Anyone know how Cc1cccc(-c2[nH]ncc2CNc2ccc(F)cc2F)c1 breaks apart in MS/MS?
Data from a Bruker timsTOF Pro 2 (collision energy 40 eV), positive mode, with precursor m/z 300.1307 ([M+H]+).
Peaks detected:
peak_mz	int	Ion
117.0706	30
127.0547	22
130.0655	48
142.0468	40	C7H6F2N+
144.0812	99
154.0654	52	C11H8N+
156.0684	31	C10H8N2+
171.0919	100	C11H11N2+
Collision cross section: 173.4
